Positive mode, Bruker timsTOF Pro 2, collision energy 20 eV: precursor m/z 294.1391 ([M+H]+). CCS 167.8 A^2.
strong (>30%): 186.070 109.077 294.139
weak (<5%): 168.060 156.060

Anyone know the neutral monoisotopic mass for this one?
293.1310
Candidate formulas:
C7H18F3N5O4 (+2.5 ppm), C13H19N5OS (+2.7 ppm), C15H20ClN3O (+8.0 ppm), C14H20N3O2P (+8.6 ppm); 22 CHNOPSFCl formulas within 10 ppm
Formula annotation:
C13H19N5OS
Any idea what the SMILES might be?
Cc1nc(CNc2nc(C3CCOCC3)ns2)[nH]c1C
